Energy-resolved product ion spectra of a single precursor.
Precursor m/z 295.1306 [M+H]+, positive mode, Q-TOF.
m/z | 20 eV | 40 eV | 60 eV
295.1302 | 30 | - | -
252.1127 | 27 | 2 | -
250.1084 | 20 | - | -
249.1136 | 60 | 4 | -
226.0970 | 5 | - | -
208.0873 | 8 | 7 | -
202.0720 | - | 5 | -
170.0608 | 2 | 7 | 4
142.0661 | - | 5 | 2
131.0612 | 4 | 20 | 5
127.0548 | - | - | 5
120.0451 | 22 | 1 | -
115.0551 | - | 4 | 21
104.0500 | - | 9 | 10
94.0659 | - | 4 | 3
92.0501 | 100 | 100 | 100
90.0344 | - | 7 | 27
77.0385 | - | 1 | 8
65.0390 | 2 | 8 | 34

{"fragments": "120.0451 C7H6NO+; 104.0500 C7H6N+; 92.0501 C6H6N+; 90.0344 C6H4N+", "formula": "C15H14N6O", "smiles": "Cc1cccc(C(=O)Nc2cccc(-n3nnnc3C)c2)n1"}
